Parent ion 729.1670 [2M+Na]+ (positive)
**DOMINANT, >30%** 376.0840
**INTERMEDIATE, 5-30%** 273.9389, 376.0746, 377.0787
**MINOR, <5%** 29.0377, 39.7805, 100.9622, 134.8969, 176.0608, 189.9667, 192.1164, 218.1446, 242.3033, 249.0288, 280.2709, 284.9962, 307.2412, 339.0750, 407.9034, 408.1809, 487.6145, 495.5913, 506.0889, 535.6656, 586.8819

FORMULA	C17H17F2NO3S
SMILES	CCS(=O)(=O)c1ccc(F)c(C(=O)NCCc2ccc(F)cc2)c1
INSTRUMENT	Bruker timsTOF Pro 2
COLLISION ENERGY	60 eV
CCS	231.9
